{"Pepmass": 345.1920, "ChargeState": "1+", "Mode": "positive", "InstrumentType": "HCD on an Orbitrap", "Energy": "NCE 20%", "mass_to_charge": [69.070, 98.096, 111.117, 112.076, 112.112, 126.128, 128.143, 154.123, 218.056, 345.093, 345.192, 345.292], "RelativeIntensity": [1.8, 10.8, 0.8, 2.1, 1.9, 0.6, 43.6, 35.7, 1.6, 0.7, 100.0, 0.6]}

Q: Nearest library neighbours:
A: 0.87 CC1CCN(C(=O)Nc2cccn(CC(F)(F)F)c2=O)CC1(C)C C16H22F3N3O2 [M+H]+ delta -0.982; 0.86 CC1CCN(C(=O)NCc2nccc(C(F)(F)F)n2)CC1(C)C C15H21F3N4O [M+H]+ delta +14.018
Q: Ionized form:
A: [M+H]+
Q: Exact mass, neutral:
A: 344.1848
Q: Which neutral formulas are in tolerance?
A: C16H26F2N4S (+0.3 ppm), C18H24N4O3 (-0.3 ppm), C10H26ClFN8O2 (-1.2 ppm); 22 CHNOPSFCl formulas within 5 ppm
Q: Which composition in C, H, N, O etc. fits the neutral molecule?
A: C18H24N4O3
Q: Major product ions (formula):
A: 154.123 C9H16NO+, 128.143 C8H18N+, 98.096 C6H12N+
Q: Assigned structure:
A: CC1CCN(C(=O)Nc2ccc(C3=NNC(=O)CO3)cc2)CC1(C)C
